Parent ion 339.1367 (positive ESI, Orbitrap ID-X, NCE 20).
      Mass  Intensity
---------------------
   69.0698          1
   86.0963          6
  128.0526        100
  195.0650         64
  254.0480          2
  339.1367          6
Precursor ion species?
[M+H]+
What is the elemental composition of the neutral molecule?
C16H22N2O4S
Fragment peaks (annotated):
195.0650 C10H11O4+, 128.0526 C6H10NS+, 86.0963 C5H12N+
Library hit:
3,4,5-trimethoxy-N-(1-piperidinylcarbothioyl)benzamide
Please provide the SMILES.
COc1cc(C(=O)NC(=S)N2CCCCC2)cc(OC)c1OC
